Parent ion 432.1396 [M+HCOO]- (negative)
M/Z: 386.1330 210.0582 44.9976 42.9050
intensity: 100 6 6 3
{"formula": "C20H22FN3O2S", "neutral_losses": "CH2O2 (formic acid from the adduct) to 386.1330", "rdbe": "11", "smiles": "Cn1nc(-c2ccc(F)cc2)cc1C(=O)NCCC(CCO)c1cccs1", "instrument": "Orbitrap ID-X", "collision_energy": "NCE 20%"}
